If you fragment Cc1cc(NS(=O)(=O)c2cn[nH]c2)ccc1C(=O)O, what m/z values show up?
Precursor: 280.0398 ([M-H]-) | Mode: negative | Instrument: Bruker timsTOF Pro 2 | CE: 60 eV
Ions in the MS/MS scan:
**dominant, above 30% of base peak** 67.0306	104.0508
**intermediate, 5-30%** 65.0144	66.0223	82.0175	90.0347	103.0422	105.0583	106.0666	129.9820
**minor, below 5%** 77.0379	77.0414	102.0339	123.0032	131.0617
